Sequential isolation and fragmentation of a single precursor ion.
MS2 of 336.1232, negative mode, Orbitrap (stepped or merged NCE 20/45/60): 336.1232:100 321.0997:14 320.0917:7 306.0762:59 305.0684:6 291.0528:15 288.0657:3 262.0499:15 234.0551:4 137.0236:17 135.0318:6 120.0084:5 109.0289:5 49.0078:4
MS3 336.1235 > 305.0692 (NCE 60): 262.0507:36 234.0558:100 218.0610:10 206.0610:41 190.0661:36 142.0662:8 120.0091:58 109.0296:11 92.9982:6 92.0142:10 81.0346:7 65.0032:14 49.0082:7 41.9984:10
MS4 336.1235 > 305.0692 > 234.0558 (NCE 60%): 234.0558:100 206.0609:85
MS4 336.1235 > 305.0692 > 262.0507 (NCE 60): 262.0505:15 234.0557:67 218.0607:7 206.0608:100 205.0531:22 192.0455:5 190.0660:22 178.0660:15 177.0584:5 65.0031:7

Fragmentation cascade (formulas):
C20H18NO4- -(C2H7)-> C18H11NO4- -(C2H3O)-> C16H8NO3-
By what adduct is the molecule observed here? [M-H]-. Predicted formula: C20H19NO4. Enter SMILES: COc1cc(C(=O)Nc2ccc3ccccc3c2)cc(OC)c1OC. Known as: 3,4,5-trimethoxy-N-(2-naphthyl)benzamide.
